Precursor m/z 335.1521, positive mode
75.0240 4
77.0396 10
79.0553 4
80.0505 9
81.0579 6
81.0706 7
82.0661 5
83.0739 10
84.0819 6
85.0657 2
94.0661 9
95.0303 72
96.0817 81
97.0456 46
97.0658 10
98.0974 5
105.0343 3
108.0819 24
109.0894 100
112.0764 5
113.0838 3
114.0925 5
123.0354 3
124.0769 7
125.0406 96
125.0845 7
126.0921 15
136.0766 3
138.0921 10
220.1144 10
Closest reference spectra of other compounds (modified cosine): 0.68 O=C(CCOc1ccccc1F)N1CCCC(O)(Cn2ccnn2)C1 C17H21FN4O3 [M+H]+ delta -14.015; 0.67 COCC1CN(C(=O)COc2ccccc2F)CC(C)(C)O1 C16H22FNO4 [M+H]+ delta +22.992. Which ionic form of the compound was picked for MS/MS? [M+H]+. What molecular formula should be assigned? C16H19FN4O3. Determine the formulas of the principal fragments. 125.0406 C7H6FO+, 96.0817 C6H10N+, 95.0303 C6H4F+. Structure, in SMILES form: O=C(COc1cccc(F)c1)N1CCCC(O)(Cn2ccnn2)C1. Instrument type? Bruker timsTOF Pro 2. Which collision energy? 40 eV. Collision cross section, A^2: 170.3.
